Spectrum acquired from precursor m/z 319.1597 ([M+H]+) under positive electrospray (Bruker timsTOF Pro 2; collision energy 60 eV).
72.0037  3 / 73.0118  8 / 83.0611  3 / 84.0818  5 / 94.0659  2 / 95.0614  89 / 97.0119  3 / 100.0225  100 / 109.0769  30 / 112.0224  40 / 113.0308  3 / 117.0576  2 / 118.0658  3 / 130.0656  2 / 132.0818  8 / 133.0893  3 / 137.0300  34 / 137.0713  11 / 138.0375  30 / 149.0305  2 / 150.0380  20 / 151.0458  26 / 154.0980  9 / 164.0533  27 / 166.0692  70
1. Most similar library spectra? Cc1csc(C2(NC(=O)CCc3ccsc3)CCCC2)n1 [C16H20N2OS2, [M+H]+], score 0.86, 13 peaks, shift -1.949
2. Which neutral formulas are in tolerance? C8H24ClFN8S (+2.2 ppm), C16H22N4OS (+3.1 ppm), C13H20F2N4O3 (+6.5 ppm), C11H22F4N4S (+7.2 ppm), C13H18N8O2 (-9.0 ppm); 33 CHNOPSFCl formulas within 10 ppm
3. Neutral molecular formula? C16H22N4OS
4. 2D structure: C1CCC(NC(=O)CCc2cncn2C)(c2nc(C)cs2)C1
5. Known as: N-[1-(4-methyl-1,3-thiazol-2-yl)cyclopentyl]-3-(1-methyl-1H-imidazol-5-yl)propanamide
